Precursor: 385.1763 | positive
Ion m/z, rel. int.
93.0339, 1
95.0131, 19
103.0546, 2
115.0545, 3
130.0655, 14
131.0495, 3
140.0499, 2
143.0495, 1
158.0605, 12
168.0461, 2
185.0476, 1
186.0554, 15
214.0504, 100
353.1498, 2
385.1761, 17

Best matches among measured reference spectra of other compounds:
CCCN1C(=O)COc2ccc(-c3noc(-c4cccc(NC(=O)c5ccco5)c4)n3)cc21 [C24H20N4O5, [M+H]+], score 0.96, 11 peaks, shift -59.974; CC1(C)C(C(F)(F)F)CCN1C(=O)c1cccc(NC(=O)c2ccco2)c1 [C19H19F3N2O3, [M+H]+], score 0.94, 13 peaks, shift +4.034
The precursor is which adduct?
[M+H]+
Candidate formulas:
C27H22F2 (+0.2 ppm), C21H24N2O5 (+1.3 ppm), C21H33ClS2 (-5.7 ppm), C17H28N4O2S2 (+9.5 ppm); 96 CHNOPSFCl formulas within 10 ppm
Elemental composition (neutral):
C21H24N2O5
Interpreted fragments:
214.0504 C12H8NO3+, 186.0554 C11H8NO2+, 158.0605 C10H8NO+, 130.0655 C9H8N+, 95.0131 C5H3O2+
Deduced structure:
COC(=O)C1CCN(C(=O)c2cccc(NC(=O)c3ccco3)c2)C1C(C)C
Compound:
methyl (2S,3S)-1-[3-(furan-2-amido)benzoyl]-2-(propan-2-yl)pyrrolidine-3-carboxylate
Which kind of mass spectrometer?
Bruker timsTOF Pro 2
Which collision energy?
stepped 20/40/60 eV
Collision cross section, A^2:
196.1
